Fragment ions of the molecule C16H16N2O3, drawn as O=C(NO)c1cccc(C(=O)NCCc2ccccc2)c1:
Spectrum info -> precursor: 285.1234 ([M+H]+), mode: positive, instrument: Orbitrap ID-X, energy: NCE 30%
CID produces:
mz,intensity
164.0343,100
105.0697,86
146.0237,69
136.0393,10
123.0240,8
90.0337,4
285.1244,2
